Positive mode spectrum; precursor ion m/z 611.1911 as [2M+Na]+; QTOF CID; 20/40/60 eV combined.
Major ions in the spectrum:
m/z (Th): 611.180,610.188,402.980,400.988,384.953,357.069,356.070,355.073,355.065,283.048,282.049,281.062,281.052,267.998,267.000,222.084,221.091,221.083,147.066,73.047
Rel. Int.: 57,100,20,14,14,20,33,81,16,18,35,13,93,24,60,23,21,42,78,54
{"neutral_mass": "294.1014", "formula": "C12H17F3N2OS", "smiles": "C1N(c2ncc(C(F)(F)F)s2)CCC(O)CC1(C)C", "name": "6,6-dimethyl-1-[5-(trifluoromethyl)-1,3-thiazol-2-yl]azepan-4-ol"}
